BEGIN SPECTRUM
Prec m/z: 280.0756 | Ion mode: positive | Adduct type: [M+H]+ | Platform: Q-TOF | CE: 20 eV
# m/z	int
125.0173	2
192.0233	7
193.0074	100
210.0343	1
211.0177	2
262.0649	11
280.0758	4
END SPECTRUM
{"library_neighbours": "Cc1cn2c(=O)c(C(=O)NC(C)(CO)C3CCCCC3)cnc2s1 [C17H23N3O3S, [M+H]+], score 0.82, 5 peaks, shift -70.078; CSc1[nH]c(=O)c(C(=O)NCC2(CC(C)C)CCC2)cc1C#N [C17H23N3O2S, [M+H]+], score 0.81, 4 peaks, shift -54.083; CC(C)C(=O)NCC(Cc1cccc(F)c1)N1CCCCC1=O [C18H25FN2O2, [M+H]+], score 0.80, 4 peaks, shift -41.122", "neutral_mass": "279.0678", "formula": "C12H13N3O3S", "fragments": "262.0649 C12H12N3O2S+, 193.0074 C8H5N2O2S+, 192.0233 C8H6N3OS+", "smiles": "C=CC(CO)NC(=O)c1cnc2sc(C)cn2c1=O", "name": "N-(1-hydroxybut-3-en-2-yl)-2-methyl-5-oxo-5H-[1,3]thiazolo[3,2-a]pyrimidine-6-carboxamide"}
